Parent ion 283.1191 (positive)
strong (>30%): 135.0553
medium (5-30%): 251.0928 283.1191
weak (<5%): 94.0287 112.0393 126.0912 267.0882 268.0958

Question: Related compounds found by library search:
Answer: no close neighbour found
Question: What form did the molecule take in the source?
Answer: [M+H]+
Question: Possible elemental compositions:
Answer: C15H14N4O2 (+0.5 ppm), C8H14N10S (-1.9 ppm), C15H22OS2 (+2.2 ppm), C9H20Cl2N6 (-2.9 ppm), C12H15FN4O3 (-3.5 ppm); 12 CHNOPSFCl formulas within 5 ppm
Question: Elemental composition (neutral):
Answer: C15H14N4O2
Question: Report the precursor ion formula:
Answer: C15H15N4O2+
Question: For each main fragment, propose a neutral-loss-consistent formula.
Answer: 251.0928 C14H11N4O+; 135.0553 C7H7N2O+
Question: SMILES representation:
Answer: COc1ccccc1-c1noc(-c2cnc(C)nc2C)n1
Question: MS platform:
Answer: Orbitrap ID-X
Question: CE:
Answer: NCE 20%
